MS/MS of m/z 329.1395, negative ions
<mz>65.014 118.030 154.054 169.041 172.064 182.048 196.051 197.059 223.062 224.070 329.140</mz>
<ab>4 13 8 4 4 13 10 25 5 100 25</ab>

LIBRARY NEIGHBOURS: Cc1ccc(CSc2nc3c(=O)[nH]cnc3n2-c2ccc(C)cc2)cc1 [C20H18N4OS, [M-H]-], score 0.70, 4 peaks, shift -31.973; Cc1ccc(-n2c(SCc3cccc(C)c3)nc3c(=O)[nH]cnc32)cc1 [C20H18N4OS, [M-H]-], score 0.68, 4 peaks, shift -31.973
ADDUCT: [M-H]-
FORMULA: C20H18N4O
PRECURSOR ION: C20H17N4O-
CLASS: Pyrroles / Substituted pyrroles
SMILES: CC(Nc1ncnc2[nH]c(-c3ccc(O)cc3)cc12)c1ccccc1
INSTRUMENT: Orbitrap ID-X, MSn scans merged into one pseudo-MS2
COLLISION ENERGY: NCE 20/30/40/60 merged
